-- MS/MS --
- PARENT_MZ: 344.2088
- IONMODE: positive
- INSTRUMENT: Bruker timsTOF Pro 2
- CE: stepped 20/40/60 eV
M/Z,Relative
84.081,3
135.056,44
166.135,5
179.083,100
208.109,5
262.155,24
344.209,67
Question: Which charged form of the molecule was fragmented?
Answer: [M+H]+
Question: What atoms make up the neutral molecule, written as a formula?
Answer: C18H25N5O2
Question: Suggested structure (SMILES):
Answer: Cc1ccn(C2CCN(C(=O)c3n[nH]c4c3CC(C)OC4C)CC2)n1
